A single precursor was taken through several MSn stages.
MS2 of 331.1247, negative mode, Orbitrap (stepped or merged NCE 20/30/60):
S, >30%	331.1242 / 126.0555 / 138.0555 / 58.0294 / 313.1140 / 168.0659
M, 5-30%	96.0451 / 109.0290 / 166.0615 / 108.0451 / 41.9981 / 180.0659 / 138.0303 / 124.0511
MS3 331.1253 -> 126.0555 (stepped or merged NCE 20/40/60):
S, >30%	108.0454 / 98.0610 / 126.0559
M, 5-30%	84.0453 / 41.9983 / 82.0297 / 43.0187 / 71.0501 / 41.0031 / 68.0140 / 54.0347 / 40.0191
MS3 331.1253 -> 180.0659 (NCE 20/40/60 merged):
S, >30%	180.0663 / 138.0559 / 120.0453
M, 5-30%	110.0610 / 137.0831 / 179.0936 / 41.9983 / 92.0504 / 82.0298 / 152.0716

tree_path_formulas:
C12H19N4O7- -(C6H11N3O5)-> C6H8NO2-
C12H19N4O7- -(C3H9N3O4)-> C9H10NO3-
Precursor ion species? [M-H]-. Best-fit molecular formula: C12H20N4O7. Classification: Organic acids and derivatives > Carboxylic acids and derivatives > Carboxylic acid derivatives. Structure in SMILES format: CC(=O)NC1C(N=C(N)N)C=C(C(=O)O)OC1C(O)C(O)CO. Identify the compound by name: Zanamivir.
